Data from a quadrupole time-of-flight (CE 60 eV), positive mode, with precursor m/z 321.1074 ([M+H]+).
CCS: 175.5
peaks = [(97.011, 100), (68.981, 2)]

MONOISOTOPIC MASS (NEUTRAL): 320.0995. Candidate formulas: C16H17FN2O2S (+2.0 ppm), C12H17FN2O7 (-5.8 ppm), C12H23ClF2O3S (-7.3 ppm); 68 CHNOPSFCl formulas within 10 ppm. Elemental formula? C16H17FN2O2S. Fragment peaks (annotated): 97.011 C5H5S+. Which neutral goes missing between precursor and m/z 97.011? C11H13FN2O2. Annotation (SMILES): O=C(c1c(O)cccc1F)N1CCN(Cc2cccs2)CC1.
